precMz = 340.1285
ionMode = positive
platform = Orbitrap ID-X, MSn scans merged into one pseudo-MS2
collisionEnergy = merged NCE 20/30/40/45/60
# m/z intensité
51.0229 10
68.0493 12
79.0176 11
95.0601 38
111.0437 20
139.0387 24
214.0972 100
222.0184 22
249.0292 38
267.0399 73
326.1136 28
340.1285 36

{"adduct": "[M+H]+", "formula": "C18H17N3O4", "groups": "ester, methoxy, benzene ring, furan", "smiles": "c1cc(C(=O)OC)oc1Cn1nc(C2CC2)n(-c2ccccc2)c1=O"}
